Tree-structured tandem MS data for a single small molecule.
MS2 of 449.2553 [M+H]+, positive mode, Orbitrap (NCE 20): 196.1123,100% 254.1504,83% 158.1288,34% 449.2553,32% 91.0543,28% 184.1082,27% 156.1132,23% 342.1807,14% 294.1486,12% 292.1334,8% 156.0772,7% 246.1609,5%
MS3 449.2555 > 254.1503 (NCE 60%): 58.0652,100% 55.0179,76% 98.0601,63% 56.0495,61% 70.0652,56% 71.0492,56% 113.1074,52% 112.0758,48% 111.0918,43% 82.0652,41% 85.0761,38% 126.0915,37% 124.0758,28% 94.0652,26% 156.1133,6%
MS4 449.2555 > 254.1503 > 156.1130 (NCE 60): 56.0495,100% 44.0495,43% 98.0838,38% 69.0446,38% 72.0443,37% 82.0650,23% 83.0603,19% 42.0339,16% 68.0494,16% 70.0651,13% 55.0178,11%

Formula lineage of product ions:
C26H33N4O3+ -(C14H13N)-> C12H20N3O3+ -(C5H6O2)-> C7H14N3O+
Identify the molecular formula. C26H32N4O3. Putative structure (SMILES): NC(=O)CN1CCCN(C(=O)C2CCC(=O)N(Cc3ccccc3)C2c2ccccc2)CC1.
